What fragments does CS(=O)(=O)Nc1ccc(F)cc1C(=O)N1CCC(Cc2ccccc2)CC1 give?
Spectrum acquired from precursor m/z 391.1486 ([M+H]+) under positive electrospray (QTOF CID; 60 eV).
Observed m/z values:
abundant [> 30 %]: 82.0656 91.0547 109.0328 122.0408 123.0486 137.0280 138.0353 174.1286 176.1435
less abundant [5–30 %]: 110.0168 110.0407 111.0484 117.0706 129.0709 131.0859 134.0408 150.0353 151.0427 152.0515 311.1552
